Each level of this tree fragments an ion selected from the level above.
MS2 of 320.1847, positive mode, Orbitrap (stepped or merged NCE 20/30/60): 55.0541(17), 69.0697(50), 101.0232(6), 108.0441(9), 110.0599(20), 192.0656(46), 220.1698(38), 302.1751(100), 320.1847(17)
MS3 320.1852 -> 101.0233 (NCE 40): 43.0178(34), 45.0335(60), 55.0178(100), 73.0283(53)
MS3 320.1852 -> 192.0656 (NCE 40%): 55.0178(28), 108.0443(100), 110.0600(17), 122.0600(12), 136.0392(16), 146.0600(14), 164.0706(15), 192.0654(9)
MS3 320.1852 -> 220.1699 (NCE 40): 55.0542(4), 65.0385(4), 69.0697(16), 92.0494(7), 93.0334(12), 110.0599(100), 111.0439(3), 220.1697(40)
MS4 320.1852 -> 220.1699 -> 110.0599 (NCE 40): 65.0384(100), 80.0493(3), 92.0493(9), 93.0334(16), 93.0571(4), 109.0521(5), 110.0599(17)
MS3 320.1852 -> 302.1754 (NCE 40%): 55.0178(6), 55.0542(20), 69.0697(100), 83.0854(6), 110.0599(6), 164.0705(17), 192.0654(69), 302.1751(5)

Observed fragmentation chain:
C18H26NO4+ -(C14H21NO)-> C4H5O3+
C18H26NO4+ -(C8H16O)-> C10H10NO3+
C18H26NO4+ -(C4H4O3)-> C14H22NO+ -(C8H14)-> C6H8NO+
C18H26NO4+ -(H2O)-> C18H24NO3+
ADDUCT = [M+H]+
FORMULA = C18H25NO4
SMILES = O=C(O)CCC(=O)Nc1ccc(OCCC2CCCCC2)cc1
